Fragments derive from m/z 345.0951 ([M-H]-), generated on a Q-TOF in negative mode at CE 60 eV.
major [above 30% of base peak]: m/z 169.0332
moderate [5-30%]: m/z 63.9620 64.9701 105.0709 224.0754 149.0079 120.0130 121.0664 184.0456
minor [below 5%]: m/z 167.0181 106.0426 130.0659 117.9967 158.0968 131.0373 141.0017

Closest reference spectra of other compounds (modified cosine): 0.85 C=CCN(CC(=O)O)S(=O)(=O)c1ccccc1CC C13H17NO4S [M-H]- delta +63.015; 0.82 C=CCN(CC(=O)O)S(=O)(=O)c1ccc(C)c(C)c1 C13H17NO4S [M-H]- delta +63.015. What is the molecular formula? C14H22N2O4S2. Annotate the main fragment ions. 169.0332 C8H9O2S-; 64.9701 HO2S-; 63.9620 O2S-. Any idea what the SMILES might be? CCc1ccccc1S(=O)(=O)N(CCNS(C)(=O)=O)C1CC1.
